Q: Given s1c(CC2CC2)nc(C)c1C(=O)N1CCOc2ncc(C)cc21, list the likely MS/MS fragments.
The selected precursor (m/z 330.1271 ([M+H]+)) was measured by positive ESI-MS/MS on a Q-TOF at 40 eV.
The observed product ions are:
ion 180.0482: 100
ion 152.0534: 78
ion 108.0814: 13
ion 126.0018: 8
ion 151.0870: 6
ion 111.0272: 3
ion 123.0687: 3
ion 150.0789: 3
ion 149.0719: 3
ion 119.0735: 3
CCS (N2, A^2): 182.7
